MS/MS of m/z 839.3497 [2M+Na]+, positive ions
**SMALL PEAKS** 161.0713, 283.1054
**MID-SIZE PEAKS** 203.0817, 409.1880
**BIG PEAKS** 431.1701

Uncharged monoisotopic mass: 408.1798
State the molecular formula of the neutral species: C22H24N4O4
The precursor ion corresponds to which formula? C44H48N8NaO8+
Product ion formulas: 203.0817 C11H11N2O2+
Proposed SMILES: CN(C)C(=O)C1CN(C(=O)CCn2c(=O)n(C)c3ccccc32)c2ccccc2O1
Instrument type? Bruker timsTOF Pro 2
CE: stepped 20/40/60 eV
Collision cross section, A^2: 274.2
